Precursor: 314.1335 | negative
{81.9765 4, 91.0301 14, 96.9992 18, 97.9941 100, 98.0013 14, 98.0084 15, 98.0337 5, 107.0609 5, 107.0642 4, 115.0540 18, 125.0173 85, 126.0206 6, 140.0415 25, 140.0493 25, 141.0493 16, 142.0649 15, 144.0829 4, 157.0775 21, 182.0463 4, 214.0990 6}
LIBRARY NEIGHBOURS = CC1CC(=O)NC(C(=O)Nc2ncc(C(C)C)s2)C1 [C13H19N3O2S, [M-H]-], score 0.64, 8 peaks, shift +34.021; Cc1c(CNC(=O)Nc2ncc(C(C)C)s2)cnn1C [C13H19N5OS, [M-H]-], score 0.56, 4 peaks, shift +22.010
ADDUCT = [M-H]-
NEUTRAL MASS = 315.1405
CANDIDATE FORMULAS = C17H21N3OS (+0.8 ppm), C11H24Cl2FN5 (+4.8 ppm), C12H27FNO3PS (-8.1 ppm); 36 CHNOPSFCl formulas within 10 ppm
FORMULA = C17H21N3OS
PRECURSOR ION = C17H20N3OS-
FRAGMENTS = 157.0775 C10H9N2-; 142.0649 C10H8N-; 141.0493 C6H9N2S-; 140.0493 C10H6N-; 140.0415 C6H8N2S-; 125.0173 C5H5N2S-; 115.0540 C9H7-; 97.9941 C3H2N2S-
SMILES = CC(C)c1cnc(NC(=O)N(C)C2CCc3ccccc32)s1
INSTRUMENT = Bruker timsTOF Pro 2
COLLISION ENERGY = 60 eV
CCS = 186.0
